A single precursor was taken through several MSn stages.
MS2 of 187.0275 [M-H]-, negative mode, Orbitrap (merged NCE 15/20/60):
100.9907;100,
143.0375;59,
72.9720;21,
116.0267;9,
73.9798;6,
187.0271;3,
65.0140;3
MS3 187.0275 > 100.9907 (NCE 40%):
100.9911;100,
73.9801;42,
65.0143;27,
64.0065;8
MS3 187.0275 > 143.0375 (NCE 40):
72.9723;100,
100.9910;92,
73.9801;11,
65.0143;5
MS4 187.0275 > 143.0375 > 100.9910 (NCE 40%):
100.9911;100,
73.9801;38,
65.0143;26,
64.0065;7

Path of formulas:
C7H8ClN2O2- -(C4H6O2)-> C3H2ClN2-
C7H8ClN2O2- -(CO2)-> C6H8ClN2- -(C3H6)-> C3H2ClN2-
Which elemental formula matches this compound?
C7H9ClN2O2
Structure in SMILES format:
CC(C)n1ncc(Cl)c1C(=O)O
